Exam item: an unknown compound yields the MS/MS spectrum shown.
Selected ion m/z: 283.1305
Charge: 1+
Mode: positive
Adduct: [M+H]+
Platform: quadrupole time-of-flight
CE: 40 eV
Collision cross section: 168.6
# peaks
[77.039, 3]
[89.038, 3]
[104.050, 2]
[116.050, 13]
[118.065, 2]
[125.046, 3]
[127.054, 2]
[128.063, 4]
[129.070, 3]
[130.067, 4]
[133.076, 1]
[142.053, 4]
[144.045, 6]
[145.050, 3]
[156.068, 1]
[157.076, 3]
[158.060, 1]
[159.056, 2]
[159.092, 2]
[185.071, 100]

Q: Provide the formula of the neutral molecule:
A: C14H14N6O
Q: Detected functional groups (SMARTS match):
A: amide; benzene ring; pyrazole
Q: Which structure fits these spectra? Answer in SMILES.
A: Cc1nn(-c2ccccc2)cc1C(=O)Nc1nncn1C
Q: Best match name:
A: 3-methyl-N-(4-methyl-4H-1,2,4-triazol-3-yl)-1-phenyl-1H-pyrazole-4-carboxamide
